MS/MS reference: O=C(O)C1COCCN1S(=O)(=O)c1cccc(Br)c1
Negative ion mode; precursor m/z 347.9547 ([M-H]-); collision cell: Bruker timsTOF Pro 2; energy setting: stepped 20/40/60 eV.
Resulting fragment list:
large [30-100%]: [78.918 [Br-] 170.945 218.911 [C6H4BrO2S-]]
medium [5-30%]: [154.949 [C6H4Br-] 260.936 347.955 [C11H11BrNO5S-]]
